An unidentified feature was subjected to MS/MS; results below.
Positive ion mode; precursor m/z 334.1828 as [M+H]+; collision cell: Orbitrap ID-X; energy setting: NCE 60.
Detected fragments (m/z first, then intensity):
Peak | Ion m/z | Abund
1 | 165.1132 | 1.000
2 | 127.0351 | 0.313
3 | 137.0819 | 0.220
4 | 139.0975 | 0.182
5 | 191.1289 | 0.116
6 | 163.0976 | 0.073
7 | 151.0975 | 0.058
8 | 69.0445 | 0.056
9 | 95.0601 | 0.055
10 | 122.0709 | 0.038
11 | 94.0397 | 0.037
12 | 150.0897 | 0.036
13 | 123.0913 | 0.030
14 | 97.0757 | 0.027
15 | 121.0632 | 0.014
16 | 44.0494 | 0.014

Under [M+H]+, neutral M equals 334.1828 - 1.0073 = 333.1755 Da.
5 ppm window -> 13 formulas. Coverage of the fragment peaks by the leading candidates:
C11H23N7O5 -1.6 ppm, 92%
C12H24FN7OS +2.4 ppm, 86%
C17H21F2N5 -2.9 ppm, 100%
Most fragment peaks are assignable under C17H21F2N5, so it is kept (-2.9 ppm, RDBE 9).
Explaining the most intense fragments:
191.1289 C10H15N4+, loss of C7H7F2N
165.1132 C8H13N4+, loss of C9H9F2N
163.0976 C8H11N4+, loss of C9H11F2N
151.0975 C7H11N4+, loss of C10H11F2N
139.0975 C6H11N4+, loss of C11H11F2N
137.0819 C6H9N4+, loss of C11H13F2N
127.0351 C7H5F2+, loss of C10H17N5
122.0709 C6H8N3+, loss of C11H14F2N2
95.0601 C5H7N2+, loss of C12H15F2N3
Which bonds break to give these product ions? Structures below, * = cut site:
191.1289 *CCN(CC*)c1nccc(NCC)n1
139.0975 *N(*)c1nccc(NCC)n1
137.0819 *N(*)c1nccc(NCC)n1
127.0351 *Cc1ccc(F)c(F)c1
The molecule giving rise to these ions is CCNc1ccnc(N2CCN(Cc3ccc(F)c(F)c3)CC2)n1 (C17H21F2N5).
